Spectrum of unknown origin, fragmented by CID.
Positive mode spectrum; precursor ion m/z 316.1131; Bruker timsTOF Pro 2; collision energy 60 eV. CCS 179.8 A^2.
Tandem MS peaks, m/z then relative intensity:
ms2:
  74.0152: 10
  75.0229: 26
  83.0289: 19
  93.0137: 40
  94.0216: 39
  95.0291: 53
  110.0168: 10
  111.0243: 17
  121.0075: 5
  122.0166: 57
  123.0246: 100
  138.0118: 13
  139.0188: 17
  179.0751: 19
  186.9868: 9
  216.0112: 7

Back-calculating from [M+H]+, 316.1131 - 1.0073 yields a neutral mass of 315.1058 Da.
Formula: C13H18FN3O3S, +1.7 ppm, RDBE 6 (one of 49 candidates at 10 ppm).
Interpretation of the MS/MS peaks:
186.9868 C7H4FO3S+, loss of C6H15N3
123.0246 C7H4FO+, loss of C6H15N3O2S
95.0291 C6H4F+, loss of C7H15N3O3S
94.0216 C6H3F+, loss of C7H16N3O3S
93.0137 C6H2F+, loss of C7H17N3O3S
75.0229 C6H3+, loss of C7H16FN3O3S
Assigned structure CNS(=O)(=O)c1ccc(F)c(C(=O)N2CCN(C)CC2)c1; molecular formula C13H18FN3O3S.
